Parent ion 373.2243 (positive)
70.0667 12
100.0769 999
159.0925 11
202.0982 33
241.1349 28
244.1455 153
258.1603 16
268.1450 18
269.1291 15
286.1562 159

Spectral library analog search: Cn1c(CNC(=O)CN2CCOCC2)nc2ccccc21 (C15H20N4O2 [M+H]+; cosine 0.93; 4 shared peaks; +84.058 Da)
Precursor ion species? [M+H]+
Possible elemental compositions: C20H28N4O3 (+2.4 ppm), C18H25FN8 (-4.3 ppm), C16H32F3N2O2P (+4.5 ppm), C18H27F3N4O (+8.9 ppm); 49 CHNOPSFCl formulas within 10 ppm
Elemental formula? C20H28N4O3
Note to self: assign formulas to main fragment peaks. 286.1562 C16H20N3O2+; 244.1455 C14H18N3O+; 202.0982 C11H12N3O+; 100.0769 C5H10NO+
Unsaturation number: 9
Structure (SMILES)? C(#N)c1c2c(n(CC3CCCO3)c1NC(=O)CN1CCOCC1)CCCC2
Which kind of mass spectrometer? Bruker timsTOF Pro 2
Which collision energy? 40 eV
CCS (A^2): 194.5
